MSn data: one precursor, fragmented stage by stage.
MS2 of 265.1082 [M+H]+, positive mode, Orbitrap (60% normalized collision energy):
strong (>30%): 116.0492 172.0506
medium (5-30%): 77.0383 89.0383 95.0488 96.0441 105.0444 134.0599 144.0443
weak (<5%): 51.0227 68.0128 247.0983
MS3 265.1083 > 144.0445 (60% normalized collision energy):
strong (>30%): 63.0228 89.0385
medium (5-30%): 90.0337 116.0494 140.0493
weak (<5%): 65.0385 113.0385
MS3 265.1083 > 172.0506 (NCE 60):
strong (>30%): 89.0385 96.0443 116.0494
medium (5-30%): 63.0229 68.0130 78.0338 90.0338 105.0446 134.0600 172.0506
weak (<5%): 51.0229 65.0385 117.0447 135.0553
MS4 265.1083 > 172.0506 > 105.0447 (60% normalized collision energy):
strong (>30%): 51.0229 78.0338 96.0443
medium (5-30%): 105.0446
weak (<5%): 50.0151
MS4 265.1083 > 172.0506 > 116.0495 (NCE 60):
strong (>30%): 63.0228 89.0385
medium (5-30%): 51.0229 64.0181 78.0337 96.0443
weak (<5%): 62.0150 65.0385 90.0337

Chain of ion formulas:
C15H13N4O+ -(C6H7N)-> C9H6N3O+ -(CN2O)-> C8H6N+
Q: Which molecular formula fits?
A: C15H12N4O
Q: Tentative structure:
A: O=C(Nc1ccccc1)c1cn[nH]c1-c1ccccn1
